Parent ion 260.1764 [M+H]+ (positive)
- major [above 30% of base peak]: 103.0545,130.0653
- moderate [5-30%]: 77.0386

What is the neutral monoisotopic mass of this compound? 259.1685. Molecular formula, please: C15H21N3O. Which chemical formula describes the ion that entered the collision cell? C15H22N3O+. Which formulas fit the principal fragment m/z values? 130.0653 C9H8N+, 103.0545 C8H7+, 77.0386 C6H5+. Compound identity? 1-[1-(3-cyanophenyl)ethyl]-3-(2-methylbutan-2-yl)urea. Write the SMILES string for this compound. CCC(C)(C)NC(=O)NC(C)c1cccc(C#N)c1. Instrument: Bruker timsTOF Pro 2. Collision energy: 40 eV. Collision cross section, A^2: 164.7.
